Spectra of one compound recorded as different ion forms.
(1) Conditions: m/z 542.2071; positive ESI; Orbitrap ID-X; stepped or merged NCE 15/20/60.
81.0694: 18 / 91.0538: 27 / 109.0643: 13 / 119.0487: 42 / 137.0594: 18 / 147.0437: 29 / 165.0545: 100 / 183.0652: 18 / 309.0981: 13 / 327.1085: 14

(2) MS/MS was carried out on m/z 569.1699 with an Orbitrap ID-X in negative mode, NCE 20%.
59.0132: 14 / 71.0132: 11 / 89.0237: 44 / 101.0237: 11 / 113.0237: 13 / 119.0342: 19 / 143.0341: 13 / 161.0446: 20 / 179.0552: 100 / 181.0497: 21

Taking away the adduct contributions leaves 524.1733 from 542.2071 as [M+NH4]+, 524.1717 from 569.1699 as [M+HCOO]-.
From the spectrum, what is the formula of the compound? C21H32O15. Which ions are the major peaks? from the [M+HCOO]- precursor, 181.0497 C9H9O4-, 179.0552 C6H11O6-, 161.0446 C6H9O5-, 119.0342 C4H7O4-, 89.0237 C3H5O3-. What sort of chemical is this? Organooxygen compounds. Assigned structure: OCC1OC(OCC2OC(OC3OC=CC4C(O)C5OC5(CO)C34)C(O)C(O)C2O)C(O)C(O)C1O. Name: Rehmannioside A. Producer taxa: Rehmannia glutinosa.
